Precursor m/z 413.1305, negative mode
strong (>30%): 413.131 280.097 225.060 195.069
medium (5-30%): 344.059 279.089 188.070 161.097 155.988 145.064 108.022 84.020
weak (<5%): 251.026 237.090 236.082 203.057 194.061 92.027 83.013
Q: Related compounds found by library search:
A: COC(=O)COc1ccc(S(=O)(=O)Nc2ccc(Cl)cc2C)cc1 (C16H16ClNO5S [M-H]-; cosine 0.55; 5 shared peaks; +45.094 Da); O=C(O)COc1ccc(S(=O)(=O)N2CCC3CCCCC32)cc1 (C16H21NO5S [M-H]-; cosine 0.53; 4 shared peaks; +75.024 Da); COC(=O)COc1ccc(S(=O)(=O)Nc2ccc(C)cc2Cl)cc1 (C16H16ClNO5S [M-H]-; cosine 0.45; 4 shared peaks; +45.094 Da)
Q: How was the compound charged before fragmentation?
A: [M-H]-
Q: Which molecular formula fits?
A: C20H22N4O4S
Q: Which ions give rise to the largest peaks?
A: 344.059 C15H12N4O4S-, 225.060 C11H13O3S-, 161.097 C11H13O-, 145.064 C10H9O-, 84.020 C2H2N3O-
Q: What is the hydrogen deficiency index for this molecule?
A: 12
Q: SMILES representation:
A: Cc1c(NS(=O)(=O)c2ccc(OC3CCCC3)cc2)cccc1-n1cn[nH]c1=O
Q: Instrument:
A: Bruker timsTOF Pro 2
Q: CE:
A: 40 eV
Q: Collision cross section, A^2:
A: 206.2
